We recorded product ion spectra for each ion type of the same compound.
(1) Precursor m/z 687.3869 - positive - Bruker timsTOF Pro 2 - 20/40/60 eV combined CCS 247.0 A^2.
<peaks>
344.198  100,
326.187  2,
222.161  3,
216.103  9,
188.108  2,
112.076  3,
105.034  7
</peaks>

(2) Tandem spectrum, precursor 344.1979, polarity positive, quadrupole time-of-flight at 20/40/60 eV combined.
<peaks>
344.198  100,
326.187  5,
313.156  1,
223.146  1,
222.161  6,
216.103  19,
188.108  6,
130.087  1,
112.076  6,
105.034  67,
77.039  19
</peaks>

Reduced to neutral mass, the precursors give 343.1898 from 687.3869 as [2M+H]+, 343.1906 from 344.1979 as [M+H]+.
Q: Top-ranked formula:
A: C19H25N3O3
Q: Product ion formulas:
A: from the [2M+H]+ precursor, 344.198 C19H26N3O3+; 216.103 C13H14NO2+; 112.076 C6H10NO+; 105.034 C7H5O+
Q: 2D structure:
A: CN1CC(NC(=O)C2CCCN(C(=O)c3ccccc3)C2)CCC1=O
